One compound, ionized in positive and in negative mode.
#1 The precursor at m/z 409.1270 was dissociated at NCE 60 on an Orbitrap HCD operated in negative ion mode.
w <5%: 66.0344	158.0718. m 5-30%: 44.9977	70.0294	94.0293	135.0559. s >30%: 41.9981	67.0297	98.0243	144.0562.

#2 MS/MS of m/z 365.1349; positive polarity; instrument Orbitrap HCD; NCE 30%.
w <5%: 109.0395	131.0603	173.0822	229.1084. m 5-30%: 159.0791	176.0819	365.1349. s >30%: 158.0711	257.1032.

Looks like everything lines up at 364.1288 from 409.1270 as [M+HCOO]-; 364.1276 from 365.1349 as [M+H]+ neutral.
Assigned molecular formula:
C18H16N6O3
Annotate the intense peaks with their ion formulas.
from the [M+HCOO]- precursor, 144.0562 C8H6N3-, 135.0559 C7H7N2O-, 70.0294 C3H4NO-, 67.0297 C3H3N2-, 41.9981 CNO-
Molecular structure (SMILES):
o1cccc1-c1noc(CCC(=O)NCc2ccnc(-n3ccnc3)c2)n1
